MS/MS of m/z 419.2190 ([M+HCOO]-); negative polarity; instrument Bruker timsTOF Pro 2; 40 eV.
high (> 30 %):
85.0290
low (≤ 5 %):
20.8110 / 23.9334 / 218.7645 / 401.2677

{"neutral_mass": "374.2206", "formula": "C21H30N2O4", "smiles": "COc1cccc(C2CC(NC(=O)N3CC(C)(C)OC4(CCOC4)C3)C2)c1"}
